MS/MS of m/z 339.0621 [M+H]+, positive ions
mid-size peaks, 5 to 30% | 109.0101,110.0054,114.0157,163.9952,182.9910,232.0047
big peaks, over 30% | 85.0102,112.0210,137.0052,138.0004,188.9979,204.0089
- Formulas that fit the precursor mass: C12H13F3N2O4S (0.0 ppm), C9H14F4N2O5S (-3.3 ppm), C10H18F3O5PS (-4.9 ppm); 60 CHNOPSFCl formulas within 5 ppm
- Formula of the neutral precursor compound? C12H13F3N2O4S
- Fragment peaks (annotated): 188.9979 C8H4F3S+, 138.0004 C6H4NOS+, 112.0210 C5H6NS+
- In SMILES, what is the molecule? CCOC(=O)C1C(c2cccs2)NC(=O)NC1(O)C(F)(F)F
- Instrument: Orbitrap ID-X
- Which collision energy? 60% (normalized)
